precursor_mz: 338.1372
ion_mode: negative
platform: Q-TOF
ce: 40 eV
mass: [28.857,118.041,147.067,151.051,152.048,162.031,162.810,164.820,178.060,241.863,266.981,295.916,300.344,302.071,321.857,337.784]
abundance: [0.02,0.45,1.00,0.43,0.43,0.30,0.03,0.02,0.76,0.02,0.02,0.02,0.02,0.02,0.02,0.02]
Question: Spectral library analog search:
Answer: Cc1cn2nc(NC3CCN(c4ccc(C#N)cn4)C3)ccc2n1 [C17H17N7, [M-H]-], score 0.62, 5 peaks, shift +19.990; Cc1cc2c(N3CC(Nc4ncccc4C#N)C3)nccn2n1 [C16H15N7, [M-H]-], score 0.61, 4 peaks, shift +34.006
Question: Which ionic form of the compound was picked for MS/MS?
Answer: [M-H]-
Question: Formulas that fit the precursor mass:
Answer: C16H17N7O2 (+0.3 ppm), C10H23Cl2N9 (-2.6 ppm), C17H26NO2PS (+6.8 ppm); 48 CHNOPSFCl formulas within 10 ppm
Question: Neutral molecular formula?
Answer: C16H17N7O2
Question: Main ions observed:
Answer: 162.031 C7H4N3O2-; 152.048 C6H6N3O2-; 151.051 C7H7N2O2-; 147.067 C7H7N4-; 118.041 C6H4N3-
Question: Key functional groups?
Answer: nitro; pyridine; pyrazole
Question: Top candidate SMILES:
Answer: Cc1cc2c(N3CC(Nc4ncc([N+](=O)[O-])cc4C)C3)nccn2n1
